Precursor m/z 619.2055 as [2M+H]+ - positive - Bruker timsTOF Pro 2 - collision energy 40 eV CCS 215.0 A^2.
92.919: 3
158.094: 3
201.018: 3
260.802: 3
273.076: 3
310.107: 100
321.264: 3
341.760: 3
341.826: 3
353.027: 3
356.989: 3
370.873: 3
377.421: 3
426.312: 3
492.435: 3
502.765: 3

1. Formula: C13H15F4NO3
2. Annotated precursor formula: C26H31F8N2O6+
3. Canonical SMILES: COc1ccc(OCC(F)(F)C(F)F)c(C(=O)N(C)C)c1
